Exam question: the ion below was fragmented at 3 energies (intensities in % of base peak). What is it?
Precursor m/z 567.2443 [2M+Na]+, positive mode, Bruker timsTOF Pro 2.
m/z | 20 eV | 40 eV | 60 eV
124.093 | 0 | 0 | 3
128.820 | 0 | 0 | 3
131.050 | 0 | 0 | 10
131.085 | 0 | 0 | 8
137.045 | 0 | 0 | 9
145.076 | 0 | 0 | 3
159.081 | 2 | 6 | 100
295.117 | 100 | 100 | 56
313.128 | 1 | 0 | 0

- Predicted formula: C14H16N4O2
- Assigned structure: Cc1ccn(Cc2noc(CC(C)C)n2)c(=O)c1C#N
